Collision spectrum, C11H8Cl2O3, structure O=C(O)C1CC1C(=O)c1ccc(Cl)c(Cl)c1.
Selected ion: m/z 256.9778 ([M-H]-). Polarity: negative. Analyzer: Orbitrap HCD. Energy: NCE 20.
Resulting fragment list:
67.0185,3 "C4H3O-"
141.0341,4 "C10H5O-"
177.0107,8 "C10H6ClO-"
194.9767,3 "C10H5Cl2-"
197.9637,63 "C9H4Cl2O-"
212.9871,100 "C10H7Cl2O-"
256.9768,39 "C11H7Cl2O3-"
